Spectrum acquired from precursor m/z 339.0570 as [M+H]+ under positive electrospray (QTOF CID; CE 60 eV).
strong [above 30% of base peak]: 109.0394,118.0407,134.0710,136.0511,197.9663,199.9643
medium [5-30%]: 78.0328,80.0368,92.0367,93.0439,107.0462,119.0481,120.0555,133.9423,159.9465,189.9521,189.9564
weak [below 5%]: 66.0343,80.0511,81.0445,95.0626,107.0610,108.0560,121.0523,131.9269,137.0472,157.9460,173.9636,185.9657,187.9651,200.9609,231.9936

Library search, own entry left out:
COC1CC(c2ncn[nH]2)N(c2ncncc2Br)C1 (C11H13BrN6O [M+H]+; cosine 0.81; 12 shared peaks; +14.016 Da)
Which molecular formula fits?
C12H15BrN6O
Deduce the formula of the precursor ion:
C12H16BrN6O+
Fragment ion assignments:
197.9663 C6H5BrN3+; 136.0511 C6H6N3O+; 134.0710 C7H8N3+; 120.0555 C6H6N3+; 118.0407 C6H4N3+
Which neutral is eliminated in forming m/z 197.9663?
C6H11N3O
Give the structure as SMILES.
COC1CC(c2nc(C)n[nH]2)N(c2ncncc2Br)C1
